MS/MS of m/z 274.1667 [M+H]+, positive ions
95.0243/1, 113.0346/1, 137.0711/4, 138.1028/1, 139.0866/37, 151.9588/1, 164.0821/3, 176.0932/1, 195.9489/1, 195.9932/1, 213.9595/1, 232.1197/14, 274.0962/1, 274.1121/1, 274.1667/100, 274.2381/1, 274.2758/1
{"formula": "C14H19N5O", "smiles": "CCc1cc(NC(=O)c2ccnn2C(C)C)nc(C)n1", "instrument": "Orbitrap ID-X", "collision_energy": "NCE 20%"}
